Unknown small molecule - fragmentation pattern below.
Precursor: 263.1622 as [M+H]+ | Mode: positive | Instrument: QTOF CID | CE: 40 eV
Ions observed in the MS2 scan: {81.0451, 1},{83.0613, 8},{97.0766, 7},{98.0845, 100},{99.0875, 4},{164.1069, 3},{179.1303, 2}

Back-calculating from [M+H]+, 263.1622 - 1.0073 yields a neutral mass of 262.1549 Da.
For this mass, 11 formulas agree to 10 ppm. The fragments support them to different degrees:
C9H19FN6O2 -1.6 ppm, 97%
C12H18N6O +2.7 ppm, 97%
C10H23N4O2P -3.6 ppm, 94%
C11H23ClN4O -4.3 ppm, 94%
Result: C12H18N6O (+2.7 ppm, RDBE 7). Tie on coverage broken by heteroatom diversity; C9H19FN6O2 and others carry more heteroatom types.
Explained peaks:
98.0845 C5H10N2+, loss of C7H9N4O
97.0766 C5H9N2+, loss of C7H10N4O
83.0613 C4H7N2+, loss of C8H12N4O
Explained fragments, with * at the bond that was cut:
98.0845 *C1CN(*)CCN1C
97.0766 *C1CN(*)CCN1C
83.0613 *Cc1cc[nH]n1
Result: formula C12H18N6O, SMILES c1(C2CN(Cc3cc[nH]n3)CCN2C)nc(C)no1
